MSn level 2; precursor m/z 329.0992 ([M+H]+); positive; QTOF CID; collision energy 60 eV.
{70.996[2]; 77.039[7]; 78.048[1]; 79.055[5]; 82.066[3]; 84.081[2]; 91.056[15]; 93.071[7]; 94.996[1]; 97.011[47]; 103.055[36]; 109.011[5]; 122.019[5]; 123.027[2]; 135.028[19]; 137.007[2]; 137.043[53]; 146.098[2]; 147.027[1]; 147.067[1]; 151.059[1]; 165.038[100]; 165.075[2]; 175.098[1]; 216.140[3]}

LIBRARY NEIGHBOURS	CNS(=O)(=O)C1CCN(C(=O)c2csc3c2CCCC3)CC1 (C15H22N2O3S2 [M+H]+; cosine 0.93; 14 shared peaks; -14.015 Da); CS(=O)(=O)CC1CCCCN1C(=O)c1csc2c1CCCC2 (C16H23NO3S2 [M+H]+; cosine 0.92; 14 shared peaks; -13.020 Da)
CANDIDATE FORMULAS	C14H20N2O3S2 (+1.2 ppm), C17H16F4S (+3.2 ppm), C10H18ClFN4O5 (-9.3 ppm); 77 CHNOPSFCl formulas within 10 ppm
FORMULA	C14H20N2O3S2
FRAGMENTS	165.038 C9H9OS+, 137.043 C8H9S+, 135.028 C8H7S+, 122.019 C7H6S+, 97.011 C5H5S+
SMILES	NS(=O)(=O)CC1CCN(C(=O)c2csc3c2CCCC3)C1
